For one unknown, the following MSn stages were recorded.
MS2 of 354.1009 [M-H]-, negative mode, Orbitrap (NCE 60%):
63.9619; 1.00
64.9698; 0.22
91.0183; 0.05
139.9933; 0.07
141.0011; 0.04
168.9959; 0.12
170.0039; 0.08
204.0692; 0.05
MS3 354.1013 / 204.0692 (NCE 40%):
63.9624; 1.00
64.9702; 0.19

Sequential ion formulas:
C16H20NO6S-, minus C8H6O3 gives C8H14NO3S-
Write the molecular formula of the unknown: C16H21NO6S
Connectivity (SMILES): c1(OC)cc(C(=O)O)ccc1S(=O)(=O)N(CC1CCOC1)C1CC1
